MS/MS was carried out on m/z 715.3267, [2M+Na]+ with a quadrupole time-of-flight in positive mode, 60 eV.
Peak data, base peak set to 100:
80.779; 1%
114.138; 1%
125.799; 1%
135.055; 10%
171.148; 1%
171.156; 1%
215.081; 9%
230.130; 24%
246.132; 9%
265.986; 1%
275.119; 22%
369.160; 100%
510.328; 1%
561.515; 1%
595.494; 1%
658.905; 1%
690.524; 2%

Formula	C19H23FN2O3
Fragments	215.081 C12H11N2O2+
Rdbe	9
Smiles	C(=O)(C1Cc2cc(F)ccc2O1)N(CCN(C)C)Cc1ccc(C)o1
